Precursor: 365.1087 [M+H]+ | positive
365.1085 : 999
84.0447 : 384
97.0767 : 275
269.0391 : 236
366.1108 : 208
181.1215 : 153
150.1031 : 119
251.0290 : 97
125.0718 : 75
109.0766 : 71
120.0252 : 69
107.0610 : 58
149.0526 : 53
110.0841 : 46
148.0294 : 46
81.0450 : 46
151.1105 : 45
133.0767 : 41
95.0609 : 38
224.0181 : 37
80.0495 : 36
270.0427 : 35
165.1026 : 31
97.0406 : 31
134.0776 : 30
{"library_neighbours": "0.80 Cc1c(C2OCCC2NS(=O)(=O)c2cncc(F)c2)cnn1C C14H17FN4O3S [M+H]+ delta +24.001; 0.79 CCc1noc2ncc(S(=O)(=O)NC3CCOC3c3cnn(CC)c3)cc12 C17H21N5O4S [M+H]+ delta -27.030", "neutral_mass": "364.1005", "formula": "C16H17FN4O3S", "precursor_ion": "C16H18FN4O3S+", "fragments": "269.0391 C11H10FN2O3S+, 251.0290 C11H8FN2O2S+, 150.1031 C8H12N3+, 97.0767 C5H9N2+, 84.0447 C4H6NO+", "smiles": "CCn1cc(C2OCCC2NS(=O)(=O)c2cccc(F)c2C#N)cn1", "instrument": "Bruker timsTOF Pro 2", "collision_energy": "stepped 20/40/60 eV", "ccs": "177.5"}
